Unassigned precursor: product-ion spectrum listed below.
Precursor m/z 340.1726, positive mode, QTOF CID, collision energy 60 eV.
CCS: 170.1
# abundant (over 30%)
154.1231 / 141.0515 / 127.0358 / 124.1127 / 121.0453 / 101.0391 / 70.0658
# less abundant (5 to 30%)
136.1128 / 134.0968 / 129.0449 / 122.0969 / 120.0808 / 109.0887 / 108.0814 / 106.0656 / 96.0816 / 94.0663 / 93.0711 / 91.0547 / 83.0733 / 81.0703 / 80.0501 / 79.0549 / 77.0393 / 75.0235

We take [M+H]+, so the intact neutral weighs 340.1726 - 1.0073 = 339.1653 Da.
We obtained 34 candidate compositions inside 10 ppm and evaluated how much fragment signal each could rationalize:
C18H23F2NO3 +2.1 ppm, 85%
C18H26FNO2S -4.4 ppm, 64%
C16H20F3N5 -5.2 ppm, 79%
C21H22FNO2 +5.5 ppm, 64%
C18H23F2NO3 (+2.1 ppm, RDBE 7) gives the best fit to the product ions.
My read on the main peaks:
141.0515 C8H7F2+, loss of C10H17NO3
124.1127 C8H14N+, loss of C10H10F2O3
121.0453 C8H6F+, loss of C10H18FNO3
101.0391 C8H5+, loss of C10H19F2NO3
70.0658 C4H8N+, loss of C14H16F2O3; pyrrolinium (proline/pyrrolidine immonium)
Substructures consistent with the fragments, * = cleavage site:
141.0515 *CCc1cc(F)ccc1F
70.0658 *C1CCCN1*
In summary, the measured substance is O=C(CCc1cc(F)ccc1F)N1CCCC1C1COCCC1O, of composition C18H23F2NO3.
